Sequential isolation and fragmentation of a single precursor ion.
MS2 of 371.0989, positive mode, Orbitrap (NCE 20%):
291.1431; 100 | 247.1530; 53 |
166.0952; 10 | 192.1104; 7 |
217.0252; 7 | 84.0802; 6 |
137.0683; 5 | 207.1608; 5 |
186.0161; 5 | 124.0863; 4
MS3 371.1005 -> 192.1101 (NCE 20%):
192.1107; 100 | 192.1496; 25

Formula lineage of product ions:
C12H20N4NaO6S+ -(C4H5NO5S)-> C8H15N3NaO+
1. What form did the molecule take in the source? [M+Na]+
2. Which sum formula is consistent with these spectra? C12H20N4O6S
3. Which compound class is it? Carboxylic acids and derivatives
4. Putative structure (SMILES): O=C(NC1CCNCC1)C1CCC2CN1C(=O)N2OS(=O)(=O)O
5. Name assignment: Relebactam
